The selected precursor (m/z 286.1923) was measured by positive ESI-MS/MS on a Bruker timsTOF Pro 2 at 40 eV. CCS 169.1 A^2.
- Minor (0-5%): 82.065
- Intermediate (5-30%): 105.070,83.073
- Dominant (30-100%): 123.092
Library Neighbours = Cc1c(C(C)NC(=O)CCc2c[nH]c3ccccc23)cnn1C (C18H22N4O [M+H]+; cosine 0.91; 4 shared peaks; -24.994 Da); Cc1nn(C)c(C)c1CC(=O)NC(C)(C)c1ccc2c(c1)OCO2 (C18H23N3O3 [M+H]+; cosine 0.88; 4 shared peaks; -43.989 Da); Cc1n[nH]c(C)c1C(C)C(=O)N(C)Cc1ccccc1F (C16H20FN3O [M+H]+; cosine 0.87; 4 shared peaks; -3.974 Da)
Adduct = [M+H]+
Formula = C17H23N3O
Fragments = 123.092 C7H11N2+; 105.070 C8H9+; 83.073 C5H9N+; 82.065 C5H8N+
Smiles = Cc1n[nH]c(C)c1C(C)C(=O)N(C)CCc1ccccc1
